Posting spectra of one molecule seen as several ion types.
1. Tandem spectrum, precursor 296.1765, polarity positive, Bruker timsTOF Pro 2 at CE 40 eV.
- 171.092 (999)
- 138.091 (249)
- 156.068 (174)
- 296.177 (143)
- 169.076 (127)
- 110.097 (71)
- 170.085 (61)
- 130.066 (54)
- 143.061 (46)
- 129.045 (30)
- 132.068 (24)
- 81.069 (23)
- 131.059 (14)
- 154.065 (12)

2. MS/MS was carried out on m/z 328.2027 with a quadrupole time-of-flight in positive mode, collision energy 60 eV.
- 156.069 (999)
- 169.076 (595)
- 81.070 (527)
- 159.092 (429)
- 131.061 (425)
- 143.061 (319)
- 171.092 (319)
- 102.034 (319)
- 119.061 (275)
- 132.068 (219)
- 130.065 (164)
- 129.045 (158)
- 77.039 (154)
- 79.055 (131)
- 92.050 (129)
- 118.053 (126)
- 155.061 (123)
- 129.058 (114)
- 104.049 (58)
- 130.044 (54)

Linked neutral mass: 327.1954 from 296.1765 as [M+H-CH3OH]+; 327.1954 from 328.2027 as [M+H]+
{"formula": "C19H25N3O2", "fragments": "from the [M+H-CH3OH]+ precursor, 171.092 C11H11N2+; 169.076 C11H9N2+; 156.068 C10H8N2+; 138.091 C8H12NO+; 110.097 C7H12N+", "smiles": "COC(=O)C1CCC(NCc2nc3ccccc3n2C2CC2)CC1", "name": "methyl 4-{[(1-cyclopropyl-1H-1,3-benzodiazol-2-yl)methyl]amino}cyclohexane-1-carboxylate"}
